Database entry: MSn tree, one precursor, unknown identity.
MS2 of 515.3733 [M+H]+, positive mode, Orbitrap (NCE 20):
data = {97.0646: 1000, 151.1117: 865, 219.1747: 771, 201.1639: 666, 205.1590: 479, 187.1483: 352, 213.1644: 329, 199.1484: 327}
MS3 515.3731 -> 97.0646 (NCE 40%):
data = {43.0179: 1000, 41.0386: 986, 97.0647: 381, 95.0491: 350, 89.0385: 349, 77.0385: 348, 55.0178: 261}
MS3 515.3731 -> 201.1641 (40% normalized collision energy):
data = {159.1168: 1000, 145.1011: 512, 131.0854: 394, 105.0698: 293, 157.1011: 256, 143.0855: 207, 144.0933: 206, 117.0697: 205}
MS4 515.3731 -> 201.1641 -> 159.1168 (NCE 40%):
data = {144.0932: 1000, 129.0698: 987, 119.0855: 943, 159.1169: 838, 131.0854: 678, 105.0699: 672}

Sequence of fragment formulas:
C32H51O5+ -(C26H42O4)-> C6H9O+
C32H51O5+ -(C17H30O5)-> C15H21+ -(C3H6)-> C12H15+
Formula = C32H50O5
Class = Lipids and lipid-like molecules > Prenol lipids > Triterpenoids
Smiles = CC(=O)OC(CC(C)C1=C2CC(O)C3C4(C)CCC(=O)C(C)(C)C4CCC3(C)C2(C)CC1)C1OC1(C)C
Name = Alisol B 23-acetate
